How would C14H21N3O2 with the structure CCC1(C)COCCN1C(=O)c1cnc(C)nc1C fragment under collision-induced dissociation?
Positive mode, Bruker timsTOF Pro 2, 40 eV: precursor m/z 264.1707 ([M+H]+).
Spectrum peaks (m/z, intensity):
**minor (up to 5%)** 109.076 [C6H9N2+], 130.124 [C7H16NO+], 134.071 [C7H8N3+], 135.092, 136.090, 150.067 [C7H8N3O+], 150.103 [C8H12N3+], 164.082 [C8H10N3O+]
**moderate (5 to 30%)** 66.034, 80.050 [C5H6N+], 96.045 [C5H6NO+], 107.061 [C6H7N2+], 122.084, 137.071 [C7H9N2O+], 178.098 [C9H12N3O+]
**major (over 30%)** 94.029, 135.056 [C7H7N2O+]
Ion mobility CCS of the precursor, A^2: 165.2
